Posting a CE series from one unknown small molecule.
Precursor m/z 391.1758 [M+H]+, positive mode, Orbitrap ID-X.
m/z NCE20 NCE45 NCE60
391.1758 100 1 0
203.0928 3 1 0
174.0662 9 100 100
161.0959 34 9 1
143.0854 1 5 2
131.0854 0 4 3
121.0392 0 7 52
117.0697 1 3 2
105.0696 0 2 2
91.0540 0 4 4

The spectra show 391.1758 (C22H23N4O3+) as the strongest signal at low energy, with 174.0662 (C9H8N3O+) taking its place at high energy.
- Deduce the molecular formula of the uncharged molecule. C22H22N4O3
- Any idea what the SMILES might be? O=C(N1CC(c2nc(-c3ccncc3)no2)C1)C1(c2ccccc2)CCOCC1
